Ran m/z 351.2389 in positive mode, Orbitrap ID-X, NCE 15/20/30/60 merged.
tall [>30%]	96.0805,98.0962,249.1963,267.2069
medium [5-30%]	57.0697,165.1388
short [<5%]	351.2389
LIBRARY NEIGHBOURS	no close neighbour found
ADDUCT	[M+H]+
NEUTRAL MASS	350.2318
CANDIDATE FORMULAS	C18H30N4O3 (-0.5 ppm), C13H31ClN8O (+2.0 ppm), C11H30N10OS (-2.4 ppm), C11H27FN10O2 (+3.9 ppm), C18H33ClF2N2 (+4.5 ppm); 10 CHNOPSFCl formulas within 5 ppm
FORMULA	C18H30N4O3
PRECURSOR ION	C18H31N4O3+
FRAGMENTS	267.2069 C15H27N2O2+, 249.1963 C15H25N2O+, 165.1388 C10H17N2+, 98.0962 C6H12N+, 96.0805 C6H10N+, 57.0697 C4H9+
DIAGNOSTIC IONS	57.0697 = butyl cation
SMILES	Cc1noc(C2CC(O)CN2CC2CCN(C(=O)CC(C)C)CC2)n1
